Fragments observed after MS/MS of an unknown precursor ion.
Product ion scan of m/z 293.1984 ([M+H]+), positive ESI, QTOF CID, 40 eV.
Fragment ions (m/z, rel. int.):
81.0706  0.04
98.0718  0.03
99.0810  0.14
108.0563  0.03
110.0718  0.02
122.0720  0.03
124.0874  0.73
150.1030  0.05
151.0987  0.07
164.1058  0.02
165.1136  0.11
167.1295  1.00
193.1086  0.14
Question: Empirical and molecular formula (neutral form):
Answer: C15H24N4O2
Question: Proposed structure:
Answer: Cc1cc(N2CCN(C(=O)C3CCCOC3C)CC2)n[nH]1
